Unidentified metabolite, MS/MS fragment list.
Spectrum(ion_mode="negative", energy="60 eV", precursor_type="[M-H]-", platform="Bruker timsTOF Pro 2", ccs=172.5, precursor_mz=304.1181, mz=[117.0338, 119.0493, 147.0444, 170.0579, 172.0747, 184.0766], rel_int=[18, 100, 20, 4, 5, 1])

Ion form [M-H]-; neutral M computed as 304.1181 + 1.0073 = 305.1254.
33 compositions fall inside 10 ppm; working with C16H19NO5 (-3.1 ppm; RDBE 8).
Top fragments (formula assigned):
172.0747 C11H10NO-, loss of C5H8O4
147.0444 C9H7O2-, loss of C7H11NO3
119.0493 C8H7O-, loss of C8H11NO4
117.0338 C8H5O-, loss of C8H13NO4
Final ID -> COCC1COCCN1Cc1c(C(=O)O)oc2ccccc12 | C16H19NO5
Can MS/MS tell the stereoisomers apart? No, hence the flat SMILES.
